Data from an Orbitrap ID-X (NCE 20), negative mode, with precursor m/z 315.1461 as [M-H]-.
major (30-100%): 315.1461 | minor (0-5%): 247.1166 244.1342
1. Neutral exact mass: 316.1535
2. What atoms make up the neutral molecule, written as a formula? C16H20N4O3
3. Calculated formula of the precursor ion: C16H19N4O3-
4. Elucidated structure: CCCCCOC(=O)c1ccc(Nc2nc(=O)[nH]nc2C)cc1
